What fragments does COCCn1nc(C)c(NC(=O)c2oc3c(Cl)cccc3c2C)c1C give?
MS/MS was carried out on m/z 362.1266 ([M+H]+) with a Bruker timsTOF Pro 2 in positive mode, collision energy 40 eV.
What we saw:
strong (>30%): 193.0059
medium (5-30%): 362.1277 330.1008 304.0854 168.1139 164.0826 136.0877 121.0765 110.0718
weak (<5%): 312.0901 288.0666 286.0749 273.0434 210.0325 167.0261 139.0316 138.0669 137.0159 123.0922 95.0610
